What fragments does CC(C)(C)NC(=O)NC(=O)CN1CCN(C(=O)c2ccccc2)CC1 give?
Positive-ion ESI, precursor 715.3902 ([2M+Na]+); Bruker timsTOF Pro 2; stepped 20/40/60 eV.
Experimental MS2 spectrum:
productMz: [369.190,296.101,270.122,225.100,203.118]
rel_int: [100,27,10,7,17]
ann: ["C18H26N4NaO3+","C14H15N3NaO3+","C13H17N3NaO2+","C12H14N2NaO+","C12H15N2O+"]
